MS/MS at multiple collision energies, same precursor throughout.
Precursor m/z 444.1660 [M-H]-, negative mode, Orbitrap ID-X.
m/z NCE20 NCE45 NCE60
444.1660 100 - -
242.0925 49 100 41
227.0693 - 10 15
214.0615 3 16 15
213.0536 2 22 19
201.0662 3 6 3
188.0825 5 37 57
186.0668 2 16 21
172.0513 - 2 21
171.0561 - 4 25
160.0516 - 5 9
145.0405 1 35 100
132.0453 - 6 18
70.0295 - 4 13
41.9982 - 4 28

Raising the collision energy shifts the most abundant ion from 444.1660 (C24H22N5O4-) to 145.0405 (C8H5N2O-).
Fragment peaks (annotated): 242.0925 C13H12N3O2-; 214.0615 C11H8N3O2-; 213.0536 C11H7N3O2-; 188.0825 C10H10N3O-; 186.0668 C10H8N3O-; 172.0513 C9H6N3O-; 171.0561 C10H7N2O-; 145.0405 C8H5N2O-. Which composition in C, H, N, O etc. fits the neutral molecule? C24H23N5O4. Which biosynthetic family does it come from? Alkaloids; Anthranilic acid alkaloids. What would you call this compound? Fumiquinazoline a. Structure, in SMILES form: CC1NC2N(C1=O)c1ccccc1C2(O)CC1C(=O)NC(C)c2nc3ccccc3c(=O)n21.
